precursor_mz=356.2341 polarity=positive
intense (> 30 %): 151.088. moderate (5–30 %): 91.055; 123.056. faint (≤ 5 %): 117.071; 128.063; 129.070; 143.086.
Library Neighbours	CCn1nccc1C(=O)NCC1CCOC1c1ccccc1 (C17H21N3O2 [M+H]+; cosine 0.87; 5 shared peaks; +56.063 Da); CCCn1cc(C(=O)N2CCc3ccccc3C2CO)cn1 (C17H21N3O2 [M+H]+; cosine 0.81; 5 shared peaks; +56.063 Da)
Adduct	[M+H]+
Formula	C21H29N3O2
Precursor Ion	C21H30N3O2+
Fragments	151.088 C8H11N2O+; 143.086 C11H11+; 129.070 C10H9+; 123.056 C6H7N2O+; 91.055 C7H7+
Rdbe	9
Smiles	C1CC(CO)(Cc2ccccc2)CCN1C(=O)c1c(C)nn(CC)c1C
Name	[4-benzyl-1-(1-ethyl-3,5-dimethyl-1H-pyrazole-4-carbonyl)piperidin-4-yl]methanol
Instrument	Bruker timsTOF Pro 2
Collision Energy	40 eV
Ccs	189.1
